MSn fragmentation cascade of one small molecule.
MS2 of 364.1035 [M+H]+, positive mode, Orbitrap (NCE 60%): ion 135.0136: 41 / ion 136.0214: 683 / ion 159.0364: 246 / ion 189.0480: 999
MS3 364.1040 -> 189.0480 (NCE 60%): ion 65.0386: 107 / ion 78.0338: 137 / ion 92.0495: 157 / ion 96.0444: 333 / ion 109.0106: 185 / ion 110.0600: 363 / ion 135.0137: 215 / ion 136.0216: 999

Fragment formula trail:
C16H16F2N5OS+ -(C6H7F2N3O)-> C10H9N2S+
Molecular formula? C16H15F2N5OS
Inferred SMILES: Cn1ncc(C(=O)NCCc2nc(-c3ccccn3)cs2)c1C(F)F
